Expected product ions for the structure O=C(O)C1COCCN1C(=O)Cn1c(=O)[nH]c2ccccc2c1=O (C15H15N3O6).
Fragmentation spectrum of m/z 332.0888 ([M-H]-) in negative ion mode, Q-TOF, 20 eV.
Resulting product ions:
| m/z (Th) | Intensity |
| :-: | :-: |
| 130.0509 | 99 |
| 157.0407 | 92 |
| 201.0307 | 1000 |
| 288.0989 | 33 |
CCS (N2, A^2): 169.7
